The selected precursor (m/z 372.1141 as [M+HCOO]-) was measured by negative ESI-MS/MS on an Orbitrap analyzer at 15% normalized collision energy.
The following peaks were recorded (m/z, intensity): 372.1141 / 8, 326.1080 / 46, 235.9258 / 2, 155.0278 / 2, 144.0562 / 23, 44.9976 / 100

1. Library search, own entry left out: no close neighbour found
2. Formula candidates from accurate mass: C16H17N5OS (+1.6 ppm), C11H21NO10 (-2.0 ppm), C14H19FN3O3P (+3.3 ppm); 23 CHNOPSFCl formulas within 5 ppm
3. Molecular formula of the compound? C16H17N5OS
4. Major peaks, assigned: 326.1080 C16H16N5OS-
5. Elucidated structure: C(NC(=O)NCCn1cc(-c2ccncc2)cn1)c1cccs1
6. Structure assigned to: 3-{2-[4-(pyridin-4-yl)-1H-pyrazol-1-yl]ethyl}-1-[(thiophen-2-yl)methyl]urea
